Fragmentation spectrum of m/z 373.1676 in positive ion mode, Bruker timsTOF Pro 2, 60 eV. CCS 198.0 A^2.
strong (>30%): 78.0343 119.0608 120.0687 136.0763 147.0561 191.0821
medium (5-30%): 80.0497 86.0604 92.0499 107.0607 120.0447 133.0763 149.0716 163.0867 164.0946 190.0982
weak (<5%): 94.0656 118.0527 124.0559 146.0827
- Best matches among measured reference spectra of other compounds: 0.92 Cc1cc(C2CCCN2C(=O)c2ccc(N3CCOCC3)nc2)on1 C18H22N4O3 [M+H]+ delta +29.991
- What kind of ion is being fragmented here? [M+H]+
- MolecularFormula: C19H21FN4O3
- Give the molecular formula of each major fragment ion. 191.0821 C10H11N2O2+; 120.0687 C7H8N2+; 119.0608 C7H7N2+; 86.0604 C4H8NO+; 78.0343 C5H4N+
- In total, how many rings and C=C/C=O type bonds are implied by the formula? 11
- What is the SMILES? C1COCCN1c1ccc(C(=O)N(C)CC(=O)Nc2cccc(F)c2)cn1
- What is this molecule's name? N-(3-fluorophenyl)-2-{N-methyl-1-[6-(morpholin-4-yl)pyridin-3-yl]formamido}acetamide
